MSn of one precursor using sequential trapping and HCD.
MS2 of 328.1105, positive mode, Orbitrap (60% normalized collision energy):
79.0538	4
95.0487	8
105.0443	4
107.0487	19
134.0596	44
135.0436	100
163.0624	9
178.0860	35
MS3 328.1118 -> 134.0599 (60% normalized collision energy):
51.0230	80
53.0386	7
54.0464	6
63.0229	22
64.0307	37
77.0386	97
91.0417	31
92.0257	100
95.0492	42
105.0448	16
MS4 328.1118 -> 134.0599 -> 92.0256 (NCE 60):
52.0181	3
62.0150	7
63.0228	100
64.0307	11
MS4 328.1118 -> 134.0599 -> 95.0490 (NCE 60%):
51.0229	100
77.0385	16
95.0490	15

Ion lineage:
C17H18N3O2S+ -(C9H10N2OS)-> C8H8NO+ -(C2H4N)-> C6H4O+
C17H18N3O2S+ -(C9H10N2OS)-> C8H8NO+ -(C2HN)-> C6H7O+
ADDUCT	[M+H]+
FORMULA	C17H17N3O2S
SMILES	c1(-c2cccs2)ccn(CCNC(=O)c2ccccc2OC)n1
